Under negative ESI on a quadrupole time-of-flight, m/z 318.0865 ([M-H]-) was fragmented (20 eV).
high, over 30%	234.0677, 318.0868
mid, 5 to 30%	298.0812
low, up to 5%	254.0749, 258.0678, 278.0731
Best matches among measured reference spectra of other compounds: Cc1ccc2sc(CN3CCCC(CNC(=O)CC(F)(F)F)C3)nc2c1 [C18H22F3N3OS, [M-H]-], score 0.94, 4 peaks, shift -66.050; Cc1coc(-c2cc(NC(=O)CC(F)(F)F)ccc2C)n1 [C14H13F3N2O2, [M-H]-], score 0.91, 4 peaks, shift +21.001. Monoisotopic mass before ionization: 319.0932. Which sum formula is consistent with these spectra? C16H12F3N3O. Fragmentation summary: 298.0812 C16H10F2N3O-; 278.0731 C16H9FN3O-; 258.0678 C16H8N3O-; 234.0677 C14H8N3O-. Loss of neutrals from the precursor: FH (hydrogen fluoride) to 298.0812. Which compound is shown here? 3,3,3-trifluoro-N-[4-(1H-indazol-1-yl)phenyl]propanamide. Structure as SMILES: O=C(CC(F)(F)F)Nc1ccc(-n2ncc3ccccc32)cc1.
